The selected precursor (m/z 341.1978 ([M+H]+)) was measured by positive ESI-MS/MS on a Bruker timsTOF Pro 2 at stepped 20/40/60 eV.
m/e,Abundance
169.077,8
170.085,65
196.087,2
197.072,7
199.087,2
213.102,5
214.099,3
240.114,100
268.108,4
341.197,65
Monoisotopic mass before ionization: 340.1899. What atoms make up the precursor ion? C19H25N4O2+. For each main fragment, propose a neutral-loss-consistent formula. 240.114 C14H14N3O+; 170.085 C11H10N2+; 169.077 C11H9N2+. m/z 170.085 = C11H10N2+. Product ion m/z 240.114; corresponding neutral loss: C5H11NO. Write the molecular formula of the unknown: C19H24N4O2. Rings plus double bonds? 10. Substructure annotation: amide; aniline nitrogen; benzene ring; pyridine. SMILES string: C(C)(NC(=O)c1ccc(Nc2ccncc2)cc1)C(=O)NC(C)CC.
